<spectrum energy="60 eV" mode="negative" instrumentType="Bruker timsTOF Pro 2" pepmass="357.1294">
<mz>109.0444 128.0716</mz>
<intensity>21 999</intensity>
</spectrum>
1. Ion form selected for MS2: [M-H]-
2. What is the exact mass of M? 358.1363
3. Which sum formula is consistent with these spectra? C16H23FN2O4S
4. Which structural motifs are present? carboxylic acid, sulfonamide, benzene ring, piperidine, aryl fluoride
5. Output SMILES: CCC(Cc1ccc(F)cc1)NS(=O)(=O)N1CCC(C(=O)O)CC1
